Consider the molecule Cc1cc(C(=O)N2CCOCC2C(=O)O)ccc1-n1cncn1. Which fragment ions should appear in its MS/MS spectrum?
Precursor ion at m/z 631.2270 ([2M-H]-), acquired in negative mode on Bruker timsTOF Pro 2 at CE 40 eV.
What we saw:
HIGH (>30%): 202.0625 | MID (5-30%): 158.0724 [C9H8N3-] 271.1205 [C14H15N4O2-]
